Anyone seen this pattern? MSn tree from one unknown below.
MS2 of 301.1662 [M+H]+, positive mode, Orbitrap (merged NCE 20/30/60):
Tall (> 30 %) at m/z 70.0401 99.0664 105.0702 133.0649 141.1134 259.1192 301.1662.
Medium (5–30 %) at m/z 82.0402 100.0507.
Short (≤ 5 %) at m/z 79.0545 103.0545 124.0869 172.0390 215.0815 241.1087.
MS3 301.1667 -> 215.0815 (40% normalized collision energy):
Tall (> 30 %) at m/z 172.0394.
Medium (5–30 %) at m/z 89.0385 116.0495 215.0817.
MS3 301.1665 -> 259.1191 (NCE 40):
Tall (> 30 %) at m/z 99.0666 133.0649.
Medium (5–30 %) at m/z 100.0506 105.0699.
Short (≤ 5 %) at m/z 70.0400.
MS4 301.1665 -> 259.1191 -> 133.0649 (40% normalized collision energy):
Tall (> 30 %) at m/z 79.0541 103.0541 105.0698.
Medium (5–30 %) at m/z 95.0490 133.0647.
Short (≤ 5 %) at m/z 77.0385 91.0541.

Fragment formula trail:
C16H21N4O2+ -(C3H6)-> C13H15N4O2+ -(C4H6N4O)-> C9H9O+
- Formula: C16H20N4O2
- What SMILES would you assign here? CC(C)n1cnnc1CNC(=O)C1CCOc2ccccc21
